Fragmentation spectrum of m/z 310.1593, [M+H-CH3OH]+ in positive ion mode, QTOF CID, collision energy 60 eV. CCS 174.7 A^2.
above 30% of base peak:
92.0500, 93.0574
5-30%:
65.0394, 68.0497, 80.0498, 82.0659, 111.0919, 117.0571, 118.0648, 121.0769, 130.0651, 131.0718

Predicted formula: C16H27N3O3S
Structure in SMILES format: CCC(COC)S(=O)(=O)NC1CCN(Cc2ccccn2)CC1
Name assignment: 1-methoxy-N-{1-[(pyridin-2-yl)methyl]piperidin-4-yl}butane-2-sulfonamide
